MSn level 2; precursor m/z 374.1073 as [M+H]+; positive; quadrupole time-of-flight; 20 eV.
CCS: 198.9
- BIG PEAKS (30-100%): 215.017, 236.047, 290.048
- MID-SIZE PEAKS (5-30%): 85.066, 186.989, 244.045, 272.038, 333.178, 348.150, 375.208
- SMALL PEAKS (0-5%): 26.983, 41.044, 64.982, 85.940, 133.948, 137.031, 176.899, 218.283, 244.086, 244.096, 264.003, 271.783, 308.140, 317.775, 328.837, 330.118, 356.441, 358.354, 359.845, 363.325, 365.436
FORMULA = C16H20FNO6S
FRAGMENTS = 290.048 C14H12NO4S+; 272.038 C14H10NO3S+; 244.045 C10H11FNO3S+; 215.017 C9H8FO3S+; 85.066 C5H9O+
GROUPS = carboxylic acid; amide; sulfone; benzene ring; aryl fluoride
SMILES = CCS(=O)(=O)c1ccc(F)c(C(=O)N(CC(=O)O)C2CCOCC2)c1
